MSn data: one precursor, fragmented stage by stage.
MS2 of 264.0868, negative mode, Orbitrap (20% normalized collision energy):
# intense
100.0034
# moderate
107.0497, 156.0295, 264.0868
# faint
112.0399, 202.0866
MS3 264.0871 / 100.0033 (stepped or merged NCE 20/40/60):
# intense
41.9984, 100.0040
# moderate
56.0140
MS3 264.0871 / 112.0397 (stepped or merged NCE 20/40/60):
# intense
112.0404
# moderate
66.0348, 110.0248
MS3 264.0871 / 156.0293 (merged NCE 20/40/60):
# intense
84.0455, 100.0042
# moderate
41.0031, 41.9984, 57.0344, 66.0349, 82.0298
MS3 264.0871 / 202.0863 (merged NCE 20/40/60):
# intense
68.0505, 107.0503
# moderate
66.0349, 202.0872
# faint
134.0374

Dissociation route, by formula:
C13H14NO5-, minus C10H12O2 gives C3H2NO3-
C13H14NO5-, minus C8H8O3 gives C5H6NO2-
C13H14NO5-, minus C7H8O gives C6H6NO4-
C13H14NO5-, minus CH2O3 gives C12H12NO2-
Question: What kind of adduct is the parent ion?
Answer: [M-H]-
Question: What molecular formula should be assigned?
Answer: C13H15NO5
Question: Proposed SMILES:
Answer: O=C(O)C1C(O)CCN1C(=O)OCc1ccccc1
